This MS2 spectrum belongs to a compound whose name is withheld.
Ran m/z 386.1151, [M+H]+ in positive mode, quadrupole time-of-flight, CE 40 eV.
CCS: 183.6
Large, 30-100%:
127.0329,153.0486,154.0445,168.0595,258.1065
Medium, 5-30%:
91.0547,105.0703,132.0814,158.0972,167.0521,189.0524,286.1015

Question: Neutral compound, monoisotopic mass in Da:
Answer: 385.1072
Question: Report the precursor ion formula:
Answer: C17H19F3N3O2S+
Question: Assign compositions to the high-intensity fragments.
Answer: 258.1065 C14H16N3S+, 189.0524 C9H8F3O+, 168.0595 C7H10N3S+, 153.0486 C7H9N2S+, 127.0329 C5H7N2S+
Question: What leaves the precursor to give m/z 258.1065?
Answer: C3H3F3O2
Question: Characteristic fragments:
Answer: 91.0547 = benzyl/tropylium
Question: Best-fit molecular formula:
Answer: C17H18F3N3O2S
Question: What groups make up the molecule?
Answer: amide, aniline nitrogen, benzene ring, piperazine, thiazole, trifluoromethyl
Question: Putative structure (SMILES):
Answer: O=C(C(OCC(F)(F)F)c1ccccc1)N1CCN(c2nccs2)CC1
